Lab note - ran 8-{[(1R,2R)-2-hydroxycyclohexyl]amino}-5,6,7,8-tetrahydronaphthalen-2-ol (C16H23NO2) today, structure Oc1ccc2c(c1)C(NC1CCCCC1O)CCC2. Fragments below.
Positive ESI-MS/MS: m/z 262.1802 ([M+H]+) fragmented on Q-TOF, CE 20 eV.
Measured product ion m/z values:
  mass_to_charge: 147.0809, intensity: 100
  mass_to_charge: 116.1074, intensity: 20
  mass_to_charge: 98.0968, intensity: 7
